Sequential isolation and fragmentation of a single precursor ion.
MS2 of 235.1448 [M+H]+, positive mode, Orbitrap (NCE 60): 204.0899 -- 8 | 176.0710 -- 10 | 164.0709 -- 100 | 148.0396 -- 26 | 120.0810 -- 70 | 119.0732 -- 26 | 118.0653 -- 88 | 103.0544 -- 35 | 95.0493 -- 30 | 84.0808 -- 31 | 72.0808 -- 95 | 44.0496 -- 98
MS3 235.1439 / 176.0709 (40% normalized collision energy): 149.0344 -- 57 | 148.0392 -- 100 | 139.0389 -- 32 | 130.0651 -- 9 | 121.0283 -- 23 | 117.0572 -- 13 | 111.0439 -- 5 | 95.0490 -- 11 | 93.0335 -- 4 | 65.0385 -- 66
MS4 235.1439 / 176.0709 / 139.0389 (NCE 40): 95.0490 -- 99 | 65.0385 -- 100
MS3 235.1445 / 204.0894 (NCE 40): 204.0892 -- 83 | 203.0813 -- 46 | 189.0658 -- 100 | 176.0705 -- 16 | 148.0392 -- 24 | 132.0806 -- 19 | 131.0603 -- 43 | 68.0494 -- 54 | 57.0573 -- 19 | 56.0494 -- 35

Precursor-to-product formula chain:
C13H19N2O2+, minus C3H9N gives C10H10NO2+
C13H19N2O2+, minus C2H7 gives C11H12N2O2+
Best-fit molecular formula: C13H18N2O2. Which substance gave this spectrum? 4-(4-ETHYLPIPERAZIN-1-YL)BENZOIC ACID. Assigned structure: CCN1CCN(c2ccc(C(=O)O)cc2)CC1.
